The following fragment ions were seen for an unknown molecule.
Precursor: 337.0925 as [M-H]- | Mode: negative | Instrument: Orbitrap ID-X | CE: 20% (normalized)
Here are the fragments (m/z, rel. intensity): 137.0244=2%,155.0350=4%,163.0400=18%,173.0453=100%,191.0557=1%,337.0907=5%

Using [M-H]-, the arithmetic 337.0925 + 1.0073 gives 338.0998 Da for M.
At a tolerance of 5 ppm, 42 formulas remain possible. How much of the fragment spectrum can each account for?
C14H20F2O5S -0.5 ppm, 100%
C16H18O8 -1.2 ppm, 100%
C10H19N4O7P +1.9 ppm, 100%
Candidate C16H18O8 preferred (-1.2 ppm, RDBE 8); candidates such as C14H20F2O5S achieve the same coverage only with more heteroatom kinds.
Consistent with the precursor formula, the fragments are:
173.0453 C7H9O5-, loss of C9H8O3
163.0400 C9H7O3-, loss of C7H10O5; coumarate
155.0350 C7H7O4-, loss of C9H10O4
Interpreted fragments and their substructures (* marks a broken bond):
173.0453 *C1C(O)CC(O)(C(=O)O)CC1O
163.0400 *OC(=O)C=Cc1ccc(O)cc1
Solution: 4-p-Coumaroylquinic acid (C16H18O8), SMILES O=C(C=Cc1ccc(O)cc1)OC1C(O)CC(O)(C(=O)O)CC1O.
Biosynthetic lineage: Shikimates and Phenylpropanoids / Phenylpropanoids (C6-C3)
Taxonomic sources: Malus pumila, Malus domestica and others
